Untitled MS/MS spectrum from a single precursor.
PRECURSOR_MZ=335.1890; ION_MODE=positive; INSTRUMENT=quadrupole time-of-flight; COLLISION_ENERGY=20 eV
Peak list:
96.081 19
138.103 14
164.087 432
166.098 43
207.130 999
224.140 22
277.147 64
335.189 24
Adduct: [M+H]+
Formula: C17H23FN4O2
Smiles: COC(C)c1noc(CN2CCC(Nc3ccc(F)cc3)CC2)n1
Name: N-(4-fluorophenyl)-1-{[3-(1-methoxyethyl)-1,2,4-oxadiazol-5-yl]methyl}piperidin-4-amine
